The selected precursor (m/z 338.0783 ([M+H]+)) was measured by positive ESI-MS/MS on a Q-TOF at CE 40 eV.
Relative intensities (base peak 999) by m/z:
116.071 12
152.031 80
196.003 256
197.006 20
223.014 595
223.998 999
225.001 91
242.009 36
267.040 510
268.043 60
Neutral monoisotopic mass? 337.0697. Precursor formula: C15H14F2N3O2S+. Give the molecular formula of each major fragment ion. 267.040 C12H9F2N2OS+, 223.998 C10H4F2NOS+, 223.014 C10H5F2N2S+. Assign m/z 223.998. C10H4F2NOS+. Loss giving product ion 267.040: C3H5NO. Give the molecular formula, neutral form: C15H13F2N3O2S. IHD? 10. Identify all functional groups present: amide; lactam; benzene ring; piperazine; thiazole; aryl fluoride. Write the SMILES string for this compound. C1(=O)NCCN(C(=O)c2csc(-c3ccc(F)c(F)c3)n2)C1C.
